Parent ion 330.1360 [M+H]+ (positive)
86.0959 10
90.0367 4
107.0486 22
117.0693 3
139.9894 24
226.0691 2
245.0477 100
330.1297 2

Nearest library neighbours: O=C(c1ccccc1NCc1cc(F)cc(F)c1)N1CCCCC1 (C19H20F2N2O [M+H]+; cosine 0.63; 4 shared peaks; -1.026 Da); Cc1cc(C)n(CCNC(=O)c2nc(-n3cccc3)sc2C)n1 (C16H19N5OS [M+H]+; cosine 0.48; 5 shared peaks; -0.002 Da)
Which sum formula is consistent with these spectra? C18H20ClN3O
Formula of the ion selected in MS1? C18H21ClN3O+
RDBE: 10
Identify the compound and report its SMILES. C1CCCN(Cc2ccc(NC(=O)c3cccnc3Cl)cc2)C1
Chemical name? 2-chloro-N-[4-(1-piperidinylmethyl)phenyl]nicotinamide
MS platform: Orbitrap ID-X
Collision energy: NCE 30
